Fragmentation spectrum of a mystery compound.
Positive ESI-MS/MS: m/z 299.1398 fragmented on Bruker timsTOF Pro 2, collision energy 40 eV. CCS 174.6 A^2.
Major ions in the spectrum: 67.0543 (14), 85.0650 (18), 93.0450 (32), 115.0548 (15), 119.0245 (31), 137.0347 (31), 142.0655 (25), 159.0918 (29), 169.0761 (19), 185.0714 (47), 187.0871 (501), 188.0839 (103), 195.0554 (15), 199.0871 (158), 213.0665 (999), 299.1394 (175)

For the [M+H]+ case the neutral comes to 299.1398 - 1.0073 = 298.1325 Da.
A 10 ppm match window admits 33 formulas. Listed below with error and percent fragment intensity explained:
C9H20ClFN6O2 +1.7 ppm, 92%
C8H20FN6O3P +2.2 ppm, 95%
C17H18N2O3 +2.6 ppm, 100%
C11H19N6O2P +6.1 ppm, 97%
C10H15FN8O2 +7.8 ppm, 100%
Equal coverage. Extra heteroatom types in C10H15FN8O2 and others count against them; C17H18N2O3 stands (+2.6 ppm, RDBE 10).
Product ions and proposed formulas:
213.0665 C12H9N2O2+, loss of C5H10O
199.0871 C12H11N2O+, loss of C5H8O2
187.0871 C11H11N2O+, loss of C6H8O2
185.0714 C11H9N2O+, loss of C6H10O2
137.0347 C6H5N2O2+, loss of C11H14O
119.0245 C6H3N2O+, loss of C11H16O2
93.0450 C5H5N2+, loss of C12H14O3
Bond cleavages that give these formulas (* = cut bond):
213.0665 *C(=O)Nc1ccc(Oc2ccccc2)nc1
187.0871 *Nc1ccc(Oc2ccccc2)nc1
185.0714 *Nc1ccc(Oc2ccccc2)nc1
137.0347 *Oc1ccc(NC(*)=O)cn1
The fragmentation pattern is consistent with O=C(Nc1ccc(Oc2ccccc2)nc1)C1CCCOC1, formula C17H18N2O3.
